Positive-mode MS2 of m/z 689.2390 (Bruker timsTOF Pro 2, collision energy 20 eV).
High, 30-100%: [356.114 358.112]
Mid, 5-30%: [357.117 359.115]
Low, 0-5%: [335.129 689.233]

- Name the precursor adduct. [2M+Na]+
- Elemental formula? C17H20ClN3O2
- Precursor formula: C34H40Cl2N6NaO4+
